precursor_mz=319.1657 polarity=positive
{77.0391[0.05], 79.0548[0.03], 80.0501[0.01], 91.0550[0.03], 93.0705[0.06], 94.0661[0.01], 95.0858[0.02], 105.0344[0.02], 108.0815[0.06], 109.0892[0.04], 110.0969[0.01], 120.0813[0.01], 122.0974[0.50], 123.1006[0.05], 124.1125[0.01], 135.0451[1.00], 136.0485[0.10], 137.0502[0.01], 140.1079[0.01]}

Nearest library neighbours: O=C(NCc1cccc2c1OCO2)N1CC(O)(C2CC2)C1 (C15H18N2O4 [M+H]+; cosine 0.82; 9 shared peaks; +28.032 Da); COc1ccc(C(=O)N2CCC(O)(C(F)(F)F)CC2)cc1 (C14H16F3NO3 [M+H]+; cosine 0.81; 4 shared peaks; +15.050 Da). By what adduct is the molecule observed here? [M+H]+. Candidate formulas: C17H22N2O4 (+1.5 ppm), C15H27FN2S2 (-4.9 ppm), C12H22F4N2O3 (+5.6 ppm), C15H19FN6O (-6.3 ppm); 34 CHNOPSFCl formulas within 10 ppm. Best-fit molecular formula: C17H22N2O4. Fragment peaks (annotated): 135.0451 C8H7O2+, 122.0974 C8H12N+, 93.0705 C7H9+. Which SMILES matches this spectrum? O=C(CN1CCC(O)(C2CC2)C1)NCc1ccc2c(c1)OCO2. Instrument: Bruker timsTOF Pro 2. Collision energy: 40 eV. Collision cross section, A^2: 183.6.
